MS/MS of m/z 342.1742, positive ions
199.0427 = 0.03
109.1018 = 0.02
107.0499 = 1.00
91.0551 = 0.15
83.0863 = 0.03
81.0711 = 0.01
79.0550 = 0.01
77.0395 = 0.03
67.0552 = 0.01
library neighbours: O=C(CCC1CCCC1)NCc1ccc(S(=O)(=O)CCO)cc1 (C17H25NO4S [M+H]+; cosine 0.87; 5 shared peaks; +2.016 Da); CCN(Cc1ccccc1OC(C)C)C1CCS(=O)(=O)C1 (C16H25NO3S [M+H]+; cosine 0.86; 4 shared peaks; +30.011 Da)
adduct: [M+H]+
neutral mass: 341.1661
formula: C17H27NO4S
fragments: 199.0427 C9H11O3S+; 107.0499 C7H7O+; 91.0551 C7H7+; 77.0395 C6H5+
diagnostic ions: 91.0551 = benzyl/tropylium; 77.0395 = phenyl
smiles: CC(C)CC1COCC1NCc1ccc(S(=O)(=O)CCO)cc1
instrument: Bruker timsTOF Pro 2
collision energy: 40 eV
ccs: 190.3
